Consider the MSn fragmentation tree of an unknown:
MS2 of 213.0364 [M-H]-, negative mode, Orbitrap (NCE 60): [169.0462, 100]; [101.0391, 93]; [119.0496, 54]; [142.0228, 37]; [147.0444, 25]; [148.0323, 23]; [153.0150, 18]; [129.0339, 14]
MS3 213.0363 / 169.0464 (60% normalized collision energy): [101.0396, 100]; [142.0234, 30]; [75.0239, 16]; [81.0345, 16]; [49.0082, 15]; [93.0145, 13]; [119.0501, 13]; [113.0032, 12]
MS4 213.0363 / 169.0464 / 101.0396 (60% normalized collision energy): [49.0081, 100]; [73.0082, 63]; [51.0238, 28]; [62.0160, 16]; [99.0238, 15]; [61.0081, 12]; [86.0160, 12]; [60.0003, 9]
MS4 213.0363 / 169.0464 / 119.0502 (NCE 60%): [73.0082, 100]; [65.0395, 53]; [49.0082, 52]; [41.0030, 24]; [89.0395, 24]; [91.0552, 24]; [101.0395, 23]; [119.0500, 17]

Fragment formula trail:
C10H7F2O3-, minus CO2 gives C9H7F2O-, minus CF2 gives C8H7O-
- What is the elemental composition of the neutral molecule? C10H8F2O3
- Which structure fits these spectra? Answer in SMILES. O=C(O)C1COc2c(F)cc(F)cc2C1
- Substance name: 6,8-difluoro-3,4-dihydro-2H-1-benzopyran-3-carboxylic acid
